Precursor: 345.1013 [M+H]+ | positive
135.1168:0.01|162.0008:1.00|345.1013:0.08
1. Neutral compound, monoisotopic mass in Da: 344.0943
2. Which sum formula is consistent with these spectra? C16H16N4O3S
3. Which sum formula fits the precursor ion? C16H17N4O3S+
4. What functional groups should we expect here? amide, imide, urea, benzene ring, piperidine, thiazole
5. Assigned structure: CN1C(=O)NC2(CCN(C(=O)c3ccc4ncsc4c3)CC2)C1=O
6. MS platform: Orbitrap ID-X
7. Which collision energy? NCE 20%
